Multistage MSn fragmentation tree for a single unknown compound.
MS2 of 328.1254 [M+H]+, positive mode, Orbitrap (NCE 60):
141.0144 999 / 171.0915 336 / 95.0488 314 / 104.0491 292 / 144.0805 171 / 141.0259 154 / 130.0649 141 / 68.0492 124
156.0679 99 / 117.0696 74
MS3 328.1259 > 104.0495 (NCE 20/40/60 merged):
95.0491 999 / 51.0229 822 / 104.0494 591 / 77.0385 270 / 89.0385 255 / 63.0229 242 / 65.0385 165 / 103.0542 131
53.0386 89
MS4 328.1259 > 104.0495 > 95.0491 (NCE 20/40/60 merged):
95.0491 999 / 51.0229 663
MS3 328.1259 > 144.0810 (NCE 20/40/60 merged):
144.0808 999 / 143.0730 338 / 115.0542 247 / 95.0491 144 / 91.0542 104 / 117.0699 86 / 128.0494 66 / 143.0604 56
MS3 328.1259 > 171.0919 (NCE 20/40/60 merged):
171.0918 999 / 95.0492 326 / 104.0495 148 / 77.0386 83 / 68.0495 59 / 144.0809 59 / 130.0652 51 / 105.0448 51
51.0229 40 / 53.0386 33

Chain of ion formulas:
C18H16F2N3O+ -(C7H5F2NO)-> C11H11N2+
formula	C18H15F2N3O
smiles	O=C(NCCc1cnn(-c2ccccc2)c1)c1cccc(F)c1F
